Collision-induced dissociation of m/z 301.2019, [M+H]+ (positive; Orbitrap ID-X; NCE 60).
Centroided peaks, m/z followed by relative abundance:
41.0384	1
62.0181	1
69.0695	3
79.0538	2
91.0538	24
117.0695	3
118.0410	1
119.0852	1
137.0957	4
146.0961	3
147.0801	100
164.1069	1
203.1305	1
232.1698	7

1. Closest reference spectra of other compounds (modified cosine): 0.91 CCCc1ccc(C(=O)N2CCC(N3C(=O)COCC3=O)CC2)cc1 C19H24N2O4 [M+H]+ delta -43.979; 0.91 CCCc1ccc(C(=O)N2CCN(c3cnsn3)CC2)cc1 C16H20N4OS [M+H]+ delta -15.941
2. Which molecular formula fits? C17H24N4O
3. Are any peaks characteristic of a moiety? 91.0538 = benzyl/tropylium
4. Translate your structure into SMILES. CCCc1ccc(C(=O)NC(Cn2ccnn2)C(C)C)cc1
